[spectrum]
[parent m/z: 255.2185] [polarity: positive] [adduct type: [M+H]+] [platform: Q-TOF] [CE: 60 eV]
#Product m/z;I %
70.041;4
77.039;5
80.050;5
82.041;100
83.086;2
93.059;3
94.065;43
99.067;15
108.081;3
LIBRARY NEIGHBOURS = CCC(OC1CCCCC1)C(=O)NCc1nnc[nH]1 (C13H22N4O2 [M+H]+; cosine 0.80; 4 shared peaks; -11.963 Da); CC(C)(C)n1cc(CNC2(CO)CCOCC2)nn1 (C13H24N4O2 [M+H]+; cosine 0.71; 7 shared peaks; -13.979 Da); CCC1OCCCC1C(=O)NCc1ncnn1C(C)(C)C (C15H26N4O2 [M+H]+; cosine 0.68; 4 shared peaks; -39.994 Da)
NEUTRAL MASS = 254.2107
FORMULA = C13H26N4O
FRAGMENTS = 99.067 C3H7N4+, 94.065 C6H8N+, 82.041 C3H4N3+
SMILES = CCC(CC)(CO)NCc1cn(C(C)(C)C)nn1
NAME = 2-{[(1-tert-butyl-1H-1,2,3-triazol-4-yl)methyl]amino}-2-ethylbutan-1-ol
